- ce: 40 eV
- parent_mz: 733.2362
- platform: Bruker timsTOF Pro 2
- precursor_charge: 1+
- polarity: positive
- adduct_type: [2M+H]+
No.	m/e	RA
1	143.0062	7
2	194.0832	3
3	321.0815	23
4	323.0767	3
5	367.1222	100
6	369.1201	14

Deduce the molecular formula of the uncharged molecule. C18H20ClFN2O3. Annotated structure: CCOC(=O)c1[nH]c(C)c(C(=O)N(C)Cc2c(F)cccc2Cl)c1C. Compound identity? ethyl 4-{[(2-chloro-6-fluorophenyl)methyl](methyl)carbamoyl}-3,5-dimethyl-1H-pyrrole-2-carboxylate.
